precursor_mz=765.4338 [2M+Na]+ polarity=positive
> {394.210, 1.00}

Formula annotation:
C21H29N3O3
Which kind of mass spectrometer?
Bruker timsTOF Pro 2
CE:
20/40/60 eV combined
CCS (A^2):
284.3
